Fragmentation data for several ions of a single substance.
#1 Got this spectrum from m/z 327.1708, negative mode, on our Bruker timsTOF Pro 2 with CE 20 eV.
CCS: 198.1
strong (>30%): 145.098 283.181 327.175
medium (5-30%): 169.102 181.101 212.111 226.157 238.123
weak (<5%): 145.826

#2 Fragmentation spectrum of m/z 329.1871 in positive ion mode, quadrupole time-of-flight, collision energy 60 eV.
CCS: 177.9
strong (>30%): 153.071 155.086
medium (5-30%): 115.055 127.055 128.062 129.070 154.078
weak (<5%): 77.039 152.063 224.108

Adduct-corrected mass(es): 328.1781 from 327.1708 as [M-H]-, 328.1798 from 329.1871 as [M+H]+.
formula: C19H24N2O3
fragments: from the [M-H]- precursor, 283.181 C18H23N2O-, 238.123 C16H16NO-, 145.098 C6H13N2O2-
name: 2-{N-[2-(dimethylamino)ethyl]-2-(naphthalen-2-yl)propanamido}acetic acid
smiles: CC(C(=O)N(CCN(C)C)CC(=O)O)c1ccc2ccccc2c1
